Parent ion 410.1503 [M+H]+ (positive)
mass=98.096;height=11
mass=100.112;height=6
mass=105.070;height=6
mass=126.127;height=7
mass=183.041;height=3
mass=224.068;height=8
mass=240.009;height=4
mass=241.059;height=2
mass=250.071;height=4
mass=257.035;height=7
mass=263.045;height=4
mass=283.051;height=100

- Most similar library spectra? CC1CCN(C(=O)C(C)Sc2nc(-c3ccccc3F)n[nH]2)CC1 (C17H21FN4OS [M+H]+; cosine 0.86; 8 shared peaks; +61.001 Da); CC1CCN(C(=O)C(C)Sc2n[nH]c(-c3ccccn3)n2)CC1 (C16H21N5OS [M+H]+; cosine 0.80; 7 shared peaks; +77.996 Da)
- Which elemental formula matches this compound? C20H22F3N3OS
- Key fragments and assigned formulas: 283.051 C13H10F3N2S+, 263.045 C13H9F2N2S+, 257.035 C11H8F3N2S+, 240.009 C11H5F3NS+, 126.127 C8H16N+, 100.112 C6H14N+, 98.096 C6H12N+
- Resolved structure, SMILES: CC1CCCN(C(=O)C(C)Sc2nc(-c3ccccc3)cc(C(F)(F)F)n2)C1
- Instrument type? Orbitrap ID-X
- CE: NCE 60%
